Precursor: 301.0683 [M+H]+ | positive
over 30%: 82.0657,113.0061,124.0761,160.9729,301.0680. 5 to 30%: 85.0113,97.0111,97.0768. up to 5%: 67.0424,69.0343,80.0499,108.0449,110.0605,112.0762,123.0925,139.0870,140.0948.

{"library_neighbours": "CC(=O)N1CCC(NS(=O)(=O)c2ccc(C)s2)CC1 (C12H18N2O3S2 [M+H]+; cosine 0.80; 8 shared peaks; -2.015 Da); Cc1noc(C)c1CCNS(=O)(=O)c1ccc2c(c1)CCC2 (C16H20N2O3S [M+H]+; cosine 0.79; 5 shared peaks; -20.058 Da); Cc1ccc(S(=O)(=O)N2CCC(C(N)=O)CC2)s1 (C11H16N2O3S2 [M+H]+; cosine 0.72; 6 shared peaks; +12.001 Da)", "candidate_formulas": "C12H16N2O3S2 (+2.6 ppm), C11H12F4O5 (-3.5 ppm), C13H9FN6S (+5.6 ppm); 59 CHNOPSFCl formulas within 10 ppm", "formula": "C12H16N2O3S2", "smiles": "s1c(C)ccc1S(=O)(=O)NCCc1c(C)noc1C", "instrument": "Bruker timsTOF Pro 2", "collision_energy": "20/40/60 eV combined", "ccs": "164.2"}
